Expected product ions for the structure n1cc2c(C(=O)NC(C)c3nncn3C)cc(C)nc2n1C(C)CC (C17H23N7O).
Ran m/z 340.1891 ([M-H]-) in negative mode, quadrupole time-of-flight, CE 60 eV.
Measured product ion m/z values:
abundant (30-100%) at m/z 116.025	131.049	131.061	132.068.
less abundant (5-30%) at m/z 89.014	97.078	130.041 [C7H4N3-]	145.077 [C9H9N2-]	188.121 [C11H14N3-].
low abundance (0-5%) at m/z 93.021	120.082	145.064	148.053	172.089 [C10H10N3-].
